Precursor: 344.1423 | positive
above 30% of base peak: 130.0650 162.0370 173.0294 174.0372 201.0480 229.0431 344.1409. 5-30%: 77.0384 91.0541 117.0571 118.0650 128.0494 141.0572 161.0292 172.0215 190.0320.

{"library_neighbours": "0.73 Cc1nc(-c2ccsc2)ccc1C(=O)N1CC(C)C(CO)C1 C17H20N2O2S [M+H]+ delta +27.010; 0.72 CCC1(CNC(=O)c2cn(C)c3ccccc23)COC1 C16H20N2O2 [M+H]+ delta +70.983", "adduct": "[M+H]+", "candidate_formulas": "C18H21N3O2S (-1.2 ppm), C13H24F2NO5P (-2.9 ppm), C19H22NO3P (+3.8 ppm); 28 CHNOPSFCl formulas within 5 ppm", "formula": "C18H21N3O2S", "precursor_ion": "C18H22N3O2S+", "fragments": "229.0431 C12H9N2OS+; 201.0480 C11H9N2S+; 173.0294 C10H7NS+; 162.0370 C9H8NS+; 130.0650 C9H8N+", "groups": "amide; nitrile; thioether; benzene ring; indole; morpholine", "smiles": "CC1CN(C(=O)Cn2cc(SCC#N)c3ccccc32)CC(C)O1", "instrument": "Orbitrap ID-X, MSn scans merged into one pseudo-MS2", "collision_energy": "merged NCE 20/30/40/60"}
